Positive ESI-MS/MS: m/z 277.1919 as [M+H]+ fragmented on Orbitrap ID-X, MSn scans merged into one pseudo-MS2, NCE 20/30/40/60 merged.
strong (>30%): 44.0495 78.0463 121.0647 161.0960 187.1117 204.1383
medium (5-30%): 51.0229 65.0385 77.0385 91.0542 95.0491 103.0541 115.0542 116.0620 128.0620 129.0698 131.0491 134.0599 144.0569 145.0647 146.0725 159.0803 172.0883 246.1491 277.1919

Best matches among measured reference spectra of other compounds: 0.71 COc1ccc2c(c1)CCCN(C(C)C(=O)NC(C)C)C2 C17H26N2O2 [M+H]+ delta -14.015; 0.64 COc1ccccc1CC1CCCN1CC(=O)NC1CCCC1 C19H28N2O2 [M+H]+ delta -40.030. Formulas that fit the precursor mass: C13H25FN2O3 (-1.1 ppm), C16H24N2O2 (+3.1 ppm), C15H29ClO2 (-3.6 ppm); 5 CHNOPSFCl formulas within 5 ppm. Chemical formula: C16H24N2O2. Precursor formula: C16H25N2O2+. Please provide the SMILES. C1CC(CNC(C)=O)C(c2ccc(OC)cc2)N(C)C1.
